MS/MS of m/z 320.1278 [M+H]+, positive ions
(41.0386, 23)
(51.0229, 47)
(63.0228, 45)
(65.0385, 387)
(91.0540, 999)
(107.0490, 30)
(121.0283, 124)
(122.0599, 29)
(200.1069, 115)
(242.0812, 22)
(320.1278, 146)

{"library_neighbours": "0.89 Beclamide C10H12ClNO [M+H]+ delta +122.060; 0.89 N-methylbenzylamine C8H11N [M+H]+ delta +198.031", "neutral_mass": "319.1208", "formula": "C20H17NO3", "groups": "amide, phenol, benzene ring", "smiles": "O=C(Nc1ccc(O)cc1)c1ccccc1OCc1ccccc1", "instrument": "Orbitrap ID-X, MSn scans merged into one pseudo-MS2", "collision_energy": "NCE 20/30/40/60 merged"}
